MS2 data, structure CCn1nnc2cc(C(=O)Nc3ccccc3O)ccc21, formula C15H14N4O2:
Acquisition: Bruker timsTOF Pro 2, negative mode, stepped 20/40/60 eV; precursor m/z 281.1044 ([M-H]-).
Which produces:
m/z       I(rel)    ion
90.0353   5         C6H4N-
107.0380  20
118.0302  9         C7H4NO-
134.0251  84        C7H4NO2-
208.0772  4
235.0881  13
253.0983  6
281.1051  100       C15H13N4O2-
CCS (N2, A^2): 168.7
